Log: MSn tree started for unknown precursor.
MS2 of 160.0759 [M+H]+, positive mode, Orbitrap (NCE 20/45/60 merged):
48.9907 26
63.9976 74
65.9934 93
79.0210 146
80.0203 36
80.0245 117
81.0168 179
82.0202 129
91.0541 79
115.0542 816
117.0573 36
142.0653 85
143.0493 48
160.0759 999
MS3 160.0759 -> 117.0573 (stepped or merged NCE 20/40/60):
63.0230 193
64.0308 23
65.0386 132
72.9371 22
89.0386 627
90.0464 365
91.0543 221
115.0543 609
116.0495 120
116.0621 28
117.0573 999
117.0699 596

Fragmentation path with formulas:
C10H10NO+ -(C2H3O)-> C8H7N+
Molecular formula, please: C10H9NO
Compound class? Indanones
Enter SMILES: NC=C1Cc2ccccc2C1=O
Title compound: Drinidene
